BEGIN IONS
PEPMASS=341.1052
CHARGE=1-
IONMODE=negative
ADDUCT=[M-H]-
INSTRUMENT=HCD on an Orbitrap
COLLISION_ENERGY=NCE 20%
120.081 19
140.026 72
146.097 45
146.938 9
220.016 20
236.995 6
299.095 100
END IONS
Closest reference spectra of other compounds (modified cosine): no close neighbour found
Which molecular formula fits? C19H19ClN2O2
Structural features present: imide; aniline nitrogen; benzene ring; aryl chloride
Which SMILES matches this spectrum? CCc1ccc(NC2CC(=O)N(c3ccc(Cl)cc3C)C2=O)cc1
